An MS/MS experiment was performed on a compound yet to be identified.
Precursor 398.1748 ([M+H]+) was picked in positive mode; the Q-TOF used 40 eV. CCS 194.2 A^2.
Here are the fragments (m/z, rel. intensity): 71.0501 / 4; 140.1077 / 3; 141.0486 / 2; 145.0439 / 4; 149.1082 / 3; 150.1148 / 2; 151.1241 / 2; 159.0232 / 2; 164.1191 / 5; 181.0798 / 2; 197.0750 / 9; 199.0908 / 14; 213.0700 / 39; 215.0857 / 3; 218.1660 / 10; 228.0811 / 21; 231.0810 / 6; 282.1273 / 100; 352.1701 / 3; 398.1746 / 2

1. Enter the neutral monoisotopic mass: 397.1671
2. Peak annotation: 282.1273 C13H20N3O2S+; 197.0750 C9H13N2OS+; 71.0501 C4H7O+
3. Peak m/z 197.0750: C9H13N2OS+
4. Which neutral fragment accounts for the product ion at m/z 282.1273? C5H8O3
5. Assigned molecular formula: C18H27N3O5S
6. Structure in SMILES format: CCc1nc(S(=O)(=O)N2CCC(C3CCCO3)C2C(=O)O)cn1CC1CC1
